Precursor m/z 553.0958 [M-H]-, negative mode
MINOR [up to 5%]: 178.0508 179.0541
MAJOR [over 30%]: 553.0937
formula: C27H18F4N4O3S
smiles: N#Cc1c(Oc2ccc(F)c(NC(=O)Cc3cccc(C(F)(F)F)c3)c2)ccc2nc(NC(=O)C3CC3)sc12
instrument: Orbitrap ID-X
collision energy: NCE 20
